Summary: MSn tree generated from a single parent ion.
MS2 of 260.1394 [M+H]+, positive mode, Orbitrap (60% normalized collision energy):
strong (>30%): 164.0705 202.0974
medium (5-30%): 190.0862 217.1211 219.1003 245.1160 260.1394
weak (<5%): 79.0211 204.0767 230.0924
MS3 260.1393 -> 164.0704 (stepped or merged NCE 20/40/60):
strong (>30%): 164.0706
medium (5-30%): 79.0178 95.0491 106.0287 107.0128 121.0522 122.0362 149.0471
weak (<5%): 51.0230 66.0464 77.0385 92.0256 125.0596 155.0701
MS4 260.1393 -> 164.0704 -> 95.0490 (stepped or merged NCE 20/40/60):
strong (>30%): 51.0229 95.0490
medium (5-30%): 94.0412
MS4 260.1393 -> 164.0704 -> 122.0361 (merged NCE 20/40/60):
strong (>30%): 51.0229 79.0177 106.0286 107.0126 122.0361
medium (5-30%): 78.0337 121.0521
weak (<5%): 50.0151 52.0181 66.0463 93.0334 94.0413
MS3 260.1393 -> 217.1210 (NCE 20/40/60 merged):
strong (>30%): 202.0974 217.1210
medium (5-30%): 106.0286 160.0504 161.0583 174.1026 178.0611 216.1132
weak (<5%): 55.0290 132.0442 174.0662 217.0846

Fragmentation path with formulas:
C14H18N3O2+ -(C2H3O)-> C12H15N3O+
FORMULA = C14H17N3O2
SMILES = COc1cc(OC)cc(-c2nnc3n2CCCC3)c1
